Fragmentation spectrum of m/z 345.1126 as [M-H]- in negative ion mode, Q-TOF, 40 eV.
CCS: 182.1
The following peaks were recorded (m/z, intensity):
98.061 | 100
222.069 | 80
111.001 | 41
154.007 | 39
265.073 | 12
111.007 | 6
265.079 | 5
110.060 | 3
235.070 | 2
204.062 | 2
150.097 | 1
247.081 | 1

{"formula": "C17H19ClN4O2", "rdbe": "10", "smiles": "C1CCC(C(=O)NCc2ncc[nH]2)CN1C(=O)c1ccc(Cl)cc1"}
